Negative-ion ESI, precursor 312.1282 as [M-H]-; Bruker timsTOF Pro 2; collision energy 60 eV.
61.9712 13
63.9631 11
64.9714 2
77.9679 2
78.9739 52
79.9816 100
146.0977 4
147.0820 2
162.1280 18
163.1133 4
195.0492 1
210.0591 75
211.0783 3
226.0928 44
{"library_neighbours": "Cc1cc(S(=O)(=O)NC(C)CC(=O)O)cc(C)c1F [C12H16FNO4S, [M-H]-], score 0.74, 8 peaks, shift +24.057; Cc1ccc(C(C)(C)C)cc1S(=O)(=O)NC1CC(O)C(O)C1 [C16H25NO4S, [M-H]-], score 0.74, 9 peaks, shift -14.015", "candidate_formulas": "C8H23N7O2S2 (0.0 ppm), C15H23NO4S (+2.2 ppm), C17H25Cl2N (-3.0 ppm), C13H26ClFNO2P (-6.1 ppm); 31 CHNOPSFCl formulas within 10 ppm", "formula": "C15H23NO4S", "fragments": "226.0928 C11H16NO2S-, 210.0591 C10H12NO2S-, 79.9816 H2NO2S-, 78.9739 HNO2S-, 61.9712 NOS-", "groups": "carboxylic acid; sulfonamide; benzene ring", "smiles": "Cc1ccc(C(C)(C)C)cc1S(=O)(=O)NCCCC(=O)O"}
